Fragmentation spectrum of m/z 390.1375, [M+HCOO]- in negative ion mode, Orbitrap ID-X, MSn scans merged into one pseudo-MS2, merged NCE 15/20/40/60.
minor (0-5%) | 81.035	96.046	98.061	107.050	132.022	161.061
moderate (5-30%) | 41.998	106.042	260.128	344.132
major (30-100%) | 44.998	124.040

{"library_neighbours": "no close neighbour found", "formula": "C19H23NO3S", "smiles": "CCOc1ccc(CC(=O)NCC(O)(c2cccs2)C2CC2)cc1"}
